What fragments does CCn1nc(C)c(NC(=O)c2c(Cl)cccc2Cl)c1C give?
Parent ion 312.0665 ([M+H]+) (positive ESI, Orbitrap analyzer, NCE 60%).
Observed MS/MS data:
42.0336, 22 / 95.0599, 211 <C5H7N2+> / 113.0706, 21 / 123.0912, 128 <C7H11N2+> / 172.9553, 1000 <C7H3Cl2O+> / 266.0248, 38 <C12H10Cl2N3+>
